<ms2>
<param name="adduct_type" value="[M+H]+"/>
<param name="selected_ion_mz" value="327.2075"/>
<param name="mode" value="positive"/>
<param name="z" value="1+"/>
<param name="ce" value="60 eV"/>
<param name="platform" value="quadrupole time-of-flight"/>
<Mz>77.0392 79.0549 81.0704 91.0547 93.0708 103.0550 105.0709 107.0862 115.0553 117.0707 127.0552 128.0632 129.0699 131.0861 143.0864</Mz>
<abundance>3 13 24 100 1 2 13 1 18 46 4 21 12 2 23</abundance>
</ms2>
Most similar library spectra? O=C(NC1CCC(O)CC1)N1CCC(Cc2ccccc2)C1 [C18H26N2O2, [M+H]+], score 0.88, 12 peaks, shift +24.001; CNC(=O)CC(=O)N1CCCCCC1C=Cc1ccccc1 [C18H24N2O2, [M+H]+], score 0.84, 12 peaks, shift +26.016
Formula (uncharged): C20H26N2O2
Fragmentation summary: 129.0699 C10H9+, 128.0632 C10H8+, 117.0707 C9H9+, 115.0553 C9H7+, 105.0709 C8H9+, 91.0547 C7H7+, 81.0704 C6H9+, 79.0549 C6H7+
Structure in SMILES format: NC(=O)C1CCN(C(=O)C2(Cc3ccccc3)CC3CCC2C3)C1
